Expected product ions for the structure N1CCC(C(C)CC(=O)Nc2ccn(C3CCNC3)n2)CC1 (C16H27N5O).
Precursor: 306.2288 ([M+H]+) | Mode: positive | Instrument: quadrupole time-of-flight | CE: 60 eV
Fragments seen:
136.113 / 100 C9H14N+
84.057 / 55 C3H6N3+
70.066 / 36 C4H8N+
110.097 / 24 C7H12N+
107.086 / 22 C8H11+
91.055 / 22 C7H7+
119.086 / 22 C9H11+
93.070 / 21 C7H9+
153.114 / 19 C7H13N4+
81.071 / 17 C6H9+
121.090 / 15 C8H11N+
80.051 / 15 C5H6N+
79.055 / 14 C6H7+
95.086 / 11 C7H11+
77.039 / 11 C6H5+
154.123 / 10 C9H16NO+
108.081 / 9 C7H10N+
105.070 / 9 C8H9+
94.066 / 8 C6H8N+
109.089 / 8 C7H11N+
Collision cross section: 167.1
